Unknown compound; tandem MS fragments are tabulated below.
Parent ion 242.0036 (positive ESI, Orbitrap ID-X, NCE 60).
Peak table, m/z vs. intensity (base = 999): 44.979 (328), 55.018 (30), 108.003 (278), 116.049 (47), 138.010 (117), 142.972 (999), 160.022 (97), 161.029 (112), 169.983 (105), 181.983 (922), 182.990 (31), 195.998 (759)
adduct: [M+H]+
formula: C10H8ClNO2S
name: 3-(5-chloro-1,3-benzothiazol-2-yl)propanoic acid
smiles: c12ccc(Cl)cc1nc(CCC(=O)O)s2
